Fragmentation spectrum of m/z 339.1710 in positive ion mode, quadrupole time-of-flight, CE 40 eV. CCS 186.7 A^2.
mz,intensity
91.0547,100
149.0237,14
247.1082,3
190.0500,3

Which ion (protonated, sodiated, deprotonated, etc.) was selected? [M+H]+. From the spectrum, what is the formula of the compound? C20H22N2O3. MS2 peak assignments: 149.0237 C8H5O3+, 91.0547 C7H7+. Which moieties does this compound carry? carboxylic acid; amide; tertiary amine; benzene ring; pyrrolidine. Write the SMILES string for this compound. CC1CN(Cc2ccccc2)CC1NC(=O)c1cccc(C(=O)O)c1.
